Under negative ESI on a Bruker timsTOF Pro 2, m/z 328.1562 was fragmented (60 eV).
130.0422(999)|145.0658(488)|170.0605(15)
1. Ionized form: [M-H]-
2. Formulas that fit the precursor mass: C19H23NO4 (+2.3 ppm), C17H20FN5O (-5.2 ppm), C12H20FN7O3 (+7.0 ppm); 36 CHNOPSFCl formulas within 10 ppm
3. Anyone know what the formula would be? C19H23NO4
4. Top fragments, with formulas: 145.0658 C10H9O-, 130.0422 C9H6O-
5. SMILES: CCc1ccc2occ(C(=O)NC3CC(O)C34CCOCC4)c2c1
